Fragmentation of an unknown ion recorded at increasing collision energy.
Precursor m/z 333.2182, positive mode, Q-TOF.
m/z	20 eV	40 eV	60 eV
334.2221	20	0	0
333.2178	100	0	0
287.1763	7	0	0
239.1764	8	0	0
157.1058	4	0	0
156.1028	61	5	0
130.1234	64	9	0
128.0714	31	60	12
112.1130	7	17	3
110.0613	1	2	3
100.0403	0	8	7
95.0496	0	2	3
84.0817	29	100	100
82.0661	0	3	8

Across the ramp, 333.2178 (C19H29N2O3+) is the base peak at the low end and 84.0817 (C5H10N+) at the high end.
Q: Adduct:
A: [M+H]+
Q: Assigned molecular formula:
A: C19H28N2O3
Q: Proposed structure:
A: N1(C(=O)NC2CCCC2Oc2ccccc2)CCC(OCC)CC1
